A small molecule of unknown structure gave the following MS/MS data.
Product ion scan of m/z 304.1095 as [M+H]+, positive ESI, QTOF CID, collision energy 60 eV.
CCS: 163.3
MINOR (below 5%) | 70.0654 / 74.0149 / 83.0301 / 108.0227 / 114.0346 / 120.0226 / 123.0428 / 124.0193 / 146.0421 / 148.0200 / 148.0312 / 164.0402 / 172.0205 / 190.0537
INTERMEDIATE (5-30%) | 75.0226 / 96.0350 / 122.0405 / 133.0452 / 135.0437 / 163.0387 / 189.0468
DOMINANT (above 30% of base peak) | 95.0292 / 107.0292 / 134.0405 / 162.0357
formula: C15H14FN3O3
smiles: O=C1CCC(COC(=O)c2c[nH]nc2-c2ccc(F)cc2)N1
